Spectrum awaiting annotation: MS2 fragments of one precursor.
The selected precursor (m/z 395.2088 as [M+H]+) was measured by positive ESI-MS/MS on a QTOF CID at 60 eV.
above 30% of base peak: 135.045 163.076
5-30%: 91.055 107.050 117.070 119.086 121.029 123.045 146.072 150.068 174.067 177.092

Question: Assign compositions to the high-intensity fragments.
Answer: 163.076 C10H11O2+, 135.045 C8H7O2+, 91.055 C7H7+
Question: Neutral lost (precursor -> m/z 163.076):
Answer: C12H16N4O
Question: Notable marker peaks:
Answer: 91.055 = benzyl/tropylium
Question: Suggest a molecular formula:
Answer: C22H26N4O3
Question: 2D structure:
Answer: C1CCOc2ccc(C(NC(=O)c3cnc4cc(C)nn4c3C)C(C)C)cc2O1
